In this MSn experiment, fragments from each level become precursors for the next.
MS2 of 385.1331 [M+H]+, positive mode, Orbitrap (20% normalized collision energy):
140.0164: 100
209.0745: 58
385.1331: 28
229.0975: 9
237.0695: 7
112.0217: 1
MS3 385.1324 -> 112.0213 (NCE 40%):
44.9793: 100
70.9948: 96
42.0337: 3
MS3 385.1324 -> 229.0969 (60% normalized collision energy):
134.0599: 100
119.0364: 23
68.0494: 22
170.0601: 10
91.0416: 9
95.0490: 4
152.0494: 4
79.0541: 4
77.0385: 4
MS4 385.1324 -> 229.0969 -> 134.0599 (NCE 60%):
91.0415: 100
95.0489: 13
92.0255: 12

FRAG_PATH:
C19H21N4O3S+ -(C14H15N3O3)-> C5H6NS+
C19H21N4O3S+ -(C6H8N2OS)-> C13H13N2O2+
1. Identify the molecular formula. C19H20N4O3S
2. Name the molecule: 5-[1-(2,4-DIMETHYL-1,3-THIAZOLE-5-CARBONYL)PYRROLIDIN-2-YL]-3-(4-METHOXYPHENYL)-1,2,4-OXADIAZOLE
3. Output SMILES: COc1ccc(-c2noc(C3CCCN3C(=O)c3sc(C)nc3C)n2)cc1
